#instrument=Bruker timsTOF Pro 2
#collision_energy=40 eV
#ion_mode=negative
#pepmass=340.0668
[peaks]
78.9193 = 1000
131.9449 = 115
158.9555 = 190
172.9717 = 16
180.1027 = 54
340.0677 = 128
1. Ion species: [M-H]-
2. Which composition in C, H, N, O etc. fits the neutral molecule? C14H20BrN3O2
3. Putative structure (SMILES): Cn1ncc(Br)c1CN1CC2CCCCC2C1C(=O)O
